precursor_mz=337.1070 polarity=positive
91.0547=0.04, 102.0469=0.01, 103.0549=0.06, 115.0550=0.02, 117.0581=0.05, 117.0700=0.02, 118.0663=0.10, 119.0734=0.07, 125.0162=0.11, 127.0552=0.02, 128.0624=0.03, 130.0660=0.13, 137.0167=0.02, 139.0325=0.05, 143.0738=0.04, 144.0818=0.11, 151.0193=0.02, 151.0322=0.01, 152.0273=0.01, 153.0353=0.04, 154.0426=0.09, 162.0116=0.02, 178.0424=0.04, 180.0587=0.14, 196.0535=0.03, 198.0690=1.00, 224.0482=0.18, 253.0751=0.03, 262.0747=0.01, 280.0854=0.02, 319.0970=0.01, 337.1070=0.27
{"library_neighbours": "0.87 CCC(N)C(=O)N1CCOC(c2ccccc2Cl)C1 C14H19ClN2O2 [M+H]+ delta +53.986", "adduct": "[M+H]+", "candidate_formulas": "C15H17ClN4O3 (+2.4 ppm), C21H12N4O (-4.1 ppm), C10H14F6N4O2 (-7.1 ppm), C11H23F2O5PS (+7.5 ppm), C16H20N2O2S2 (+9.2 ppm); 91 CHNOPSFCl formulas within 10 ppm", "formula": "C15H17ClN4O3", "fragments": "224.0482 C11H11ClNO2+; 198.0690 C10H13ClNO+; 180.0587 C10H11ClN+", "diagnostic_ions": "125.0162 = chlorobenzyl", "smiles": "Cc1nonc1CNC(=O)N1CCOC(c2ccccc2Cl)C1", "instrument": "Bruker timsTOF Pro 2", "collision_energy": "20/40/60 eV combined", "ccs": "175.6"}
